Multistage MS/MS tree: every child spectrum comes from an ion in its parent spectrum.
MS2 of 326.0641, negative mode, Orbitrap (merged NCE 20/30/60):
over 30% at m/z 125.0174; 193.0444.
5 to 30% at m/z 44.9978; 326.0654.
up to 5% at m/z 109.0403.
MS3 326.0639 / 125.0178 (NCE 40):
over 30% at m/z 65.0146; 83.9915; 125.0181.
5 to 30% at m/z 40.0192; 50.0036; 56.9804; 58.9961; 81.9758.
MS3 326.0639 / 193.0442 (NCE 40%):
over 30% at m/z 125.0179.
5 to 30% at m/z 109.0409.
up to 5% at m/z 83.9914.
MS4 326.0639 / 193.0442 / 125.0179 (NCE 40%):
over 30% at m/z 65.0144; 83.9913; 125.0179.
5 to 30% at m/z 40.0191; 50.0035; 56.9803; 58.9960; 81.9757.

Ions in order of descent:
C13H16N3O3S2-, minus C8H11NO3S gives C5H5N2S-
C13H16N3O3S2-, minus C4H7NO2S gives C9H9N2OS-, minus C4H4O gives C5H5N2S-
1. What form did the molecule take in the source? [M-H]-
2. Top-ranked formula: C13H17N3O3S2
3. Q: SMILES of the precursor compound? O=C(Nc1nc2c(s1)CN(S(=O)(=O)C1CC1)CC2)C1CC1
4. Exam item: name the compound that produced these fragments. N-[5-(cyclopropanesulfonyl)-4H,5H,6H,7H-[1,3]thiazolo[5,4-c]pyridin-2-yl]cyclopropanecarboxamide
